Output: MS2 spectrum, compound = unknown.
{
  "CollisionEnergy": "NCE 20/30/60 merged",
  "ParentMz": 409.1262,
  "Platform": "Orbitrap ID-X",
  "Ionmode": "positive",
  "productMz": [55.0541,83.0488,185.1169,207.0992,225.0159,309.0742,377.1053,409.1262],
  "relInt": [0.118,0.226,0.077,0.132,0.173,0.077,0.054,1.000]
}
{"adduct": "[M+Na]+", "neutral_mass": "386.1366", "precursor_ion": "C21H22NaO7+", "fragments": "309.0742 C16H14NaO5+; 225.0159 C11H6NaO4+; 207.0992 C10H16NaO3+; 185.1169 C10H17O3+; 83.0488 C5H7O+; 55.0541 C4H7+", "formula": "C21H22O7", "rdbe": "11", "class": "Coumarins and derivatives / Furanocoumarins", "groups": "ester, alcohol, benzene ring, furan", "smiles": "CC=C(C)C(=O)OC(C)(C)C(O)COc1c2occc2cc2ccc(=O)oc12", "name": "[3-hydroxy-2-methyl-4-(7-oxofuro[3,2-g]chromen-9-yl)oxybutan-2-yl] (Z)-2-methylbut-2-enoate"}
